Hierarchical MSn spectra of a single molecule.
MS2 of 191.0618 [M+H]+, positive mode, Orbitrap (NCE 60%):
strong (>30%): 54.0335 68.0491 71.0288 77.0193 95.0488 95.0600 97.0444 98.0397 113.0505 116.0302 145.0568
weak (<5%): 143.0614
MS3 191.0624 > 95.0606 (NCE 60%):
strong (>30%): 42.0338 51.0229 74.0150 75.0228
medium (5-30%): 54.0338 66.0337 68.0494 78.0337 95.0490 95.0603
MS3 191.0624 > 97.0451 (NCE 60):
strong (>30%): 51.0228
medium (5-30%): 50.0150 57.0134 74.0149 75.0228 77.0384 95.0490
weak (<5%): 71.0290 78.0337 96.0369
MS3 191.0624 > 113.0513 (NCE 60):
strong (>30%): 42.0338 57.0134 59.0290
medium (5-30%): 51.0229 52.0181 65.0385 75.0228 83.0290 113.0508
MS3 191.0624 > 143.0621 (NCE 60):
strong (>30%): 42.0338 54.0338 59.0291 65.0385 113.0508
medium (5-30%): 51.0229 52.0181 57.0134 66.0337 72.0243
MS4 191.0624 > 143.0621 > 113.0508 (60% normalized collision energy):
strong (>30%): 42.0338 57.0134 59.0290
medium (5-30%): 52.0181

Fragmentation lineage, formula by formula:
C7H9F2N2O2+ -(C2H2F2O2)-> C5H7N2+
C7H9F2N2O2+ -(C2H3FO2)-> C5H6FN2+
FORMULA	C7H8F2N2O2
SMILES	OC(=O)Cn1nc(C)cc1C(F)F
